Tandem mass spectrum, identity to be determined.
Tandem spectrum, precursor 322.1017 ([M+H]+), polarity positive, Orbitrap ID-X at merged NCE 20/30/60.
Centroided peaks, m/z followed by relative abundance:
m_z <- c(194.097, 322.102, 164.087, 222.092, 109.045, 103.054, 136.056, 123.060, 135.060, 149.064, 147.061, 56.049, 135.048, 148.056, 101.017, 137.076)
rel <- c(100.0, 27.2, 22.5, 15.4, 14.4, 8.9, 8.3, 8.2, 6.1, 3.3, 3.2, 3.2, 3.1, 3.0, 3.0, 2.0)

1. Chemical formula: C15H16FN3O2S
2. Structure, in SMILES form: O=C(CN1CCOC(c2cccc(F)c2)C1)Nc1nccs1
